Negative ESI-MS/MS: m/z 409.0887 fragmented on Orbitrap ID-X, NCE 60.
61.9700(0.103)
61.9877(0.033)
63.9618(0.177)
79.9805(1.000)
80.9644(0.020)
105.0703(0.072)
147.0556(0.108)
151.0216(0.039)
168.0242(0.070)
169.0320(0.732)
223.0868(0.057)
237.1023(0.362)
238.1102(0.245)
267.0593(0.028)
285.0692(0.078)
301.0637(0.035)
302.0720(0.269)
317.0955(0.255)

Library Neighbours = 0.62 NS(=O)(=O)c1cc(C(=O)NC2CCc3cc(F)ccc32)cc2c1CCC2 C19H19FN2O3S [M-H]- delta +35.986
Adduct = [M-H]-
Candidate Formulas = C12H25Cl2FN4O4S (+0.5 ppm), C21H25Cl2O2P (-2.3 ppm), C18H22N2O5S2 (-2.5 ppm), C12H18F4N2O9 (+2.8 ppm), C14H25ClF2O7S (-4.3 ppm); 120 CHNOPSFCl formulas within 5 ppm
Formula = C18H22N2O5S2
Fragments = 317.0955 C16H17N2O3S-; 302.0720 C15H14N2O3S-; 169.0320 C8H9O2S-; 79.9805 H2NO2S-; 63.9618 O2S-
Smiles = COc1ccc(N2CCCS2(=O)=O)cc1NS(=O)(=O)c1ccc(C)cc1C
